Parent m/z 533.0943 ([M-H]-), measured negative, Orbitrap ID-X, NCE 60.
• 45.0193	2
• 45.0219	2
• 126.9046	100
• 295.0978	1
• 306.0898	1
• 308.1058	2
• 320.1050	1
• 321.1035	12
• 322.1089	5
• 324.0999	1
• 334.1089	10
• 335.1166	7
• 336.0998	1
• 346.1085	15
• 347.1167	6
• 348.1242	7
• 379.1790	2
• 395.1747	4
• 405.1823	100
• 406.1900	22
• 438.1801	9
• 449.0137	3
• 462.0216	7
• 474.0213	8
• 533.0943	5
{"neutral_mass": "534.1029", "formula": "C25H23IN6", "fragments": "474.0213 C22H13IN5-; 406.1900 C25H22N6-; 405.1823 C25H21N6-; 334.1089 C21H12N5-; 126.9046 I-", "neutral_losses": "I (an iodine radical) to 406.1900, HI (hydrogen iodide) to 405.1823", "diagnostic_ions": "126.9046 = iodide", "smiles": "CN1CCN(c2ccc3nc(-c4ccc5nc(-c6ccccc6I)[nH]c5c4)[nH]c3c2)CC1", "name": "ortho-iodoHoechst 33258"}
